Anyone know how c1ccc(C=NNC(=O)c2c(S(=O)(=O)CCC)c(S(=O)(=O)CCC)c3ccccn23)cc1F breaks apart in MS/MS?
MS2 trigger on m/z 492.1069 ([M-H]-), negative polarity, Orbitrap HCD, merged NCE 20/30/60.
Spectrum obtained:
[63.9618,428](O2S-)  [89.0390,256](C7H5-)  [105.0009,249](C3H5O2S-)  [116.0499,171]  [137.0515,705](C7H6FN2-)  [180.0114,823]  [222.0584,388](C11H12NO2S-)  [264.1056,133]  [286.0207,224](C11H12NO4S2-)  [328.0678,754](C14H18NO4S2-)  [354.0471,999](C15H16NO5S2-)  [492.1078,191](C22H23FN3O5S2-)
